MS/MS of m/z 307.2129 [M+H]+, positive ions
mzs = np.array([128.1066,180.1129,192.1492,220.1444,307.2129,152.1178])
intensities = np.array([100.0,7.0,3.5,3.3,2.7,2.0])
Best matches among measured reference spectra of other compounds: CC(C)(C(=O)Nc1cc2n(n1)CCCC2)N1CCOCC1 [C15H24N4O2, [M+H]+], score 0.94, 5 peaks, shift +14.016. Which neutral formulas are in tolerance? C16H26N4O2 (+0.2 ppm), C16H34OS2 (+1.7 ppm), C13H27FN4O3 (-3.6 ppm); 6 CHNOPSFCl formulas within 5 ppm. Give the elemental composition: C16H26N4O2. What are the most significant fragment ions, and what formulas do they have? 220.1444 C12H18N3O+; 192.1492 C11H18N3+; 180.1129 C9H14N3O+; 128.1066 C7H14NO+. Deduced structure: CC(C)(C(=O)Nc1cc(C2CCCC2)[nH]n1)N1CCOCC1. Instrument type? Orbitrap ID-X. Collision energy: NCE 30%.
